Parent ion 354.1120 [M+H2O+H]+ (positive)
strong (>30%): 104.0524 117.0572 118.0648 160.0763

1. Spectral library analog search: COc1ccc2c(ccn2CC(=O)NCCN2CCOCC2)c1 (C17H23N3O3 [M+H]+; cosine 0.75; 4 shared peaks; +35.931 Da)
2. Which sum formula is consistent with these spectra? C15H17N3O4S
3. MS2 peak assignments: 160.0763 C10H10NO+, 118.0648 C8H8N+, 117.0572 C8H7N+
4. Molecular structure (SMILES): Cc1cnc(CNS(=O)(=O)c2ccc3c(c2)CCCC(=O)N3)o1
5. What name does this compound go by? N-[(5-methyl-1,3-oxazol-2-yl)methyl]-2-oxo-2,3,4,5-tetrahydro-1H-1-benzazepine-7-sulfonamide
6. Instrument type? Bruker timsTOF Pro 2
7. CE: 60 eV
8. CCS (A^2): 176.8
